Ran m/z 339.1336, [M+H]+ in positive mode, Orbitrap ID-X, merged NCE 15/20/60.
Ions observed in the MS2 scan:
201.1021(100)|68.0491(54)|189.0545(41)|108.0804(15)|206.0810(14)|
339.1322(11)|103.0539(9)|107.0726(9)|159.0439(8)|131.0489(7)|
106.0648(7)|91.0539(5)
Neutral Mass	338.1267
Precursor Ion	C19H19N2O4+
Fragments	206.0810 C11H12NO3+; 201.1021 C12H13N2O+; 189.0545 C11H9O3+; 159.0439 C10H7O2+; 108.0804 C7H10N+; 107.0726 C7H9N+; 103.0539 C8H7+; 68.0491 C4H6N+
Formula	C19H18N2O4
Rdbe	12
Groups	urea; benzene ring; alkyne
Smiles	O(CC#CCNC(=O)Nc1ccccc1C)c1ccc2c(c1)OCO2
